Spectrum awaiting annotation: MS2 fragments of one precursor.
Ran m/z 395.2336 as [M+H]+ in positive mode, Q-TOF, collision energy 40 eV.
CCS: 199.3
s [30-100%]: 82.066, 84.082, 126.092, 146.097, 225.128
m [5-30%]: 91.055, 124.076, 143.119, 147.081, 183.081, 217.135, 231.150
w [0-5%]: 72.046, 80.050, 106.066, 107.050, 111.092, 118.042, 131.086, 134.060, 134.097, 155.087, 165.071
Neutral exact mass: 394.2256. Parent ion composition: C24H31N2O3+. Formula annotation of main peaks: 126.092 C7H12NO+; 84.082 C5H10N+; 82.066 C5H8N+. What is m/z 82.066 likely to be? C5H8N+. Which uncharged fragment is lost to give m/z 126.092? C17H19NO2. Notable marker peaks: 91.055 = benzyl/tropylium, 84.082 = tetrahydropyridinium (piperidine type). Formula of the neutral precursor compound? C24H30N2O3. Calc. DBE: 11. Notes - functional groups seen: amide, benzene ring, piperidine. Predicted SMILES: CC(=O)N1CCC(NC(=O)C(Oc2cccc(C(C)C)c2)c2ccccc2)CC1.
